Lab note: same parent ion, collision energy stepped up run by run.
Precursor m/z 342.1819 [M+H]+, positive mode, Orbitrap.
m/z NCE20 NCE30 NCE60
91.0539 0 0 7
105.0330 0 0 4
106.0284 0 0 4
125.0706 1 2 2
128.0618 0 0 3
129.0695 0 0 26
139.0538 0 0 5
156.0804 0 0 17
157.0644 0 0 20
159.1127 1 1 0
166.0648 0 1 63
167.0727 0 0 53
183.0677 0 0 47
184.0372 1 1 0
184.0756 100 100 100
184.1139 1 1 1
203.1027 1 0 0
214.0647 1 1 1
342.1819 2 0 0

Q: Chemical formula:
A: C19H23N3O3
Q: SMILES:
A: c1ccccc1Cc1c[nH]cc1C(=O)N1CCN(C(=O)COC)CC1
